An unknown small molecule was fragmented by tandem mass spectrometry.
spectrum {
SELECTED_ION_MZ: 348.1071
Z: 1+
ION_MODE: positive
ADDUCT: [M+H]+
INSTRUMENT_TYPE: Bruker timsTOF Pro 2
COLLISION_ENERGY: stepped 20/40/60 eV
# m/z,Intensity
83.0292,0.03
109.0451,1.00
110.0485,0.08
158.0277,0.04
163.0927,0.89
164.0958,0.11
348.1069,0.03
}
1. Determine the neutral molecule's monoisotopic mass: 347.0991
2. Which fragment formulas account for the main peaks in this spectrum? 163.0927 C11H12F+, 109.0451 C7H6F+
3. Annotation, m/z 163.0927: C11H12F+
4. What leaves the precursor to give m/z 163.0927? C7H7NO3S
5. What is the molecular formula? C18H18FNO3S
6. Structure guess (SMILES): COC(=O)c1csc(NC(=O)C2(c3ccc(F)cc3)CCCC2)c1
